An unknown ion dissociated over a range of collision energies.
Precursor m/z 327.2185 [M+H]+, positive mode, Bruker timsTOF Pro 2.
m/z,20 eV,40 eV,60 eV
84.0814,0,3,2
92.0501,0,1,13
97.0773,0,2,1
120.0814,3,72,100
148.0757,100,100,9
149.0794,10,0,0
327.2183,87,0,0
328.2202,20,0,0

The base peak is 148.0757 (C9H10NO+) when the collision energy is low and 120.0814 (C8H10N+) when it is high.
fragments: 148.0757 C9H10NO+, 120.0814 C8H10N+, 92.0501 C6H6N+
formula: C19H26N4O
smiles: CCc1nccn1C1CCCN(C(=O)CCCc2ccccn2)C1
